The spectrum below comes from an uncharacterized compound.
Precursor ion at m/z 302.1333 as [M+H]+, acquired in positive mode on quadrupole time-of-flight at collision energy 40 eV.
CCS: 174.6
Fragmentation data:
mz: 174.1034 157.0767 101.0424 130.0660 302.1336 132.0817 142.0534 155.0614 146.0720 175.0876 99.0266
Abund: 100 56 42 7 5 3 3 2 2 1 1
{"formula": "C16H19N3OS", "smiles": "c1cc2c(c(-c3noc(C4CCCSC4)n3)n1)CCCC2"}
